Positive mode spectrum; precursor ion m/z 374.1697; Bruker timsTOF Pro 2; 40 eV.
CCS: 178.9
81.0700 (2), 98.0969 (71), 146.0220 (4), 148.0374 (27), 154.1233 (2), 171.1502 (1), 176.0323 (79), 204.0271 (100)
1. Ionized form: [M+H]+
2. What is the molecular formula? C17H22F3N3O3
3. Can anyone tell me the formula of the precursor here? C17H23F3N3O3+
4. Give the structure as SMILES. CCNC(=O)C1(NC(=O)Cn2cccc(C(F)(F)F)c2=O)CCCCC1
